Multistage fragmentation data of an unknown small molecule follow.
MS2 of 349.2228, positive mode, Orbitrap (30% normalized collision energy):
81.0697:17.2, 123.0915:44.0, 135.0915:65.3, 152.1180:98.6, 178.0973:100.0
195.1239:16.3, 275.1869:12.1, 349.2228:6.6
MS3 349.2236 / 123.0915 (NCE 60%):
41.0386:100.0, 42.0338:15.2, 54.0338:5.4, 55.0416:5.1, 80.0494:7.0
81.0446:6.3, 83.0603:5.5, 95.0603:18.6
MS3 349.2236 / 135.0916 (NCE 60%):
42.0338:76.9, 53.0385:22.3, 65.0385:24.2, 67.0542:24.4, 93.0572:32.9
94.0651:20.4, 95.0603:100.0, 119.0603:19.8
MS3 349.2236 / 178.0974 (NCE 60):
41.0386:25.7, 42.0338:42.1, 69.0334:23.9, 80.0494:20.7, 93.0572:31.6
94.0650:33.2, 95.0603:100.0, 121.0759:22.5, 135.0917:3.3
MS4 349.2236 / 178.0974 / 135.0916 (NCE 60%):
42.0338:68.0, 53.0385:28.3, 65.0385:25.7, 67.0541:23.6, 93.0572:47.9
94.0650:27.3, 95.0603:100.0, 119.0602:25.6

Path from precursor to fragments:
C18H29N4O3+, minus C11H18N2O3 gives C7H11N2+
C18H29N4O3+, minus C10H18N2O3 gives C8H11N2+
C18H29N4O3+, minus C9H17NO2 gives C9H12N3O+, minus CHNO gives C8H11N2+
In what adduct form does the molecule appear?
[M+H]+
Molecular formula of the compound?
C18H28N4O3
Candidate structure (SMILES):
CCOC(=O)C1CCC(NC(=O)N2CCC(c3cnn(C)c3)C2)CC1
